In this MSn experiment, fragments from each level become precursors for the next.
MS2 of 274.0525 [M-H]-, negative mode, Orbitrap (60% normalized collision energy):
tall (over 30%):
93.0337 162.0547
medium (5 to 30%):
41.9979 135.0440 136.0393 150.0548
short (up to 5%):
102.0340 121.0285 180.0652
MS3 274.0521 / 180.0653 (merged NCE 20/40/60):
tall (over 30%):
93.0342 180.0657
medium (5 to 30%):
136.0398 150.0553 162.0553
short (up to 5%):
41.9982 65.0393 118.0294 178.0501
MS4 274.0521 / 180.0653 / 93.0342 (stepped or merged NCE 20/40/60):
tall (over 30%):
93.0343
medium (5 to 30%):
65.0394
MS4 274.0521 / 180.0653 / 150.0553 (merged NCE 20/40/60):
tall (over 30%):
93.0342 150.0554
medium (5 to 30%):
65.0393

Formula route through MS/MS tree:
C11H10F2NO5-, minus C2F2O2 gives C9H10NO3-, minus C3H5NO2 gives C6H5O-
C11H10F2NO5-, minus C2F2O2 gives C9H10NO3-, minus CH2O gives C8H8NO2-
- So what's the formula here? C11H11F2NO5
- Best-matching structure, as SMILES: O=C(NC(CO)C(=O)O)c1ccccc1OC(F)F
